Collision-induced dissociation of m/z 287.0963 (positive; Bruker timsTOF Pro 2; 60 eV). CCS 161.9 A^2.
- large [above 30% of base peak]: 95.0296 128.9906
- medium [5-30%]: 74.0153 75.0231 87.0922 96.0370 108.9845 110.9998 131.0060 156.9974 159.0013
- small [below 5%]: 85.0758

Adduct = [M+H]+
Neutral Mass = 286.0884
Precursor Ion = C13H17ClFN2O2+
Fragments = 128.9906 C6H3ClF+, 108.9845 C6H2Cl+, 95.0296 C6H4F+
Formula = C13H16ClFN2O2
Rdbe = 6
Groups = amide; secondary amine; benzene ring; piperazine; aryl fluoride; aryl chloride
Smiles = O=C(CCOc1ccc(F)cc1Cl)N1CCNCC1
